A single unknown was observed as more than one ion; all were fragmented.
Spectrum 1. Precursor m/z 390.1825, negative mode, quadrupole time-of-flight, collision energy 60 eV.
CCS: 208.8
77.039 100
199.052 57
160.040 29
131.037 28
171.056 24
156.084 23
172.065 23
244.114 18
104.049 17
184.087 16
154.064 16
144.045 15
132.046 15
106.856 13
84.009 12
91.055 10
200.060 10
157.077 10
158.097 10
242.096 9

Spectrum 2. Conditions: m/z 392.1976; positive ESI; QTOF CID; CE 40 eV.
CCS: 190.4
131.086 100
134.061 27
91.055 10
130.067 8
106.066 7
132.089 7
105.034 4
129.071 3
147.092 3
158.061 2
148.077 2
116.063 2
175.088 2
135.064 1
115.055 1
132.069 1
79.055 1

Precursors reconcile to 391.1898 from 390.1825 as [M-H]-; 391.1903 from 392.1976 as [M+H]+.
- Formula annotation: C23H25N3O3
- What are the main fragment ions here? from the [M-H]- precursor, 199.052 C11H7N2O2-; 184.087 C11H10N3-; 172.065 C10H8N2O-; 171.056 C10H7N2O-; 77.039 C6H5-
- What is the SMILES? Cc1noc(-c2ccccc2)c1NC(=O)N(CCO)C1CCCc2ccccc21
